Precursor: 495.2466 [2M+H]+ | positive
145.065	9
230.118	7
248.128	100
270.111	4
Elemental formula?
C14H17NO3
How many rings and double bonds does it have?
7
Compound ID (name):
3-[(2,3-dihydro-1H-inden-4-yl)formamido]-2-methylpropanoic acid
Identify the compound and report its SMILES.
CC(CNC(=O)c1cccc2c1CCC2)C(=O)O
Instrument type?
Bruker timsTOF Pro 2
CE:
20 eV
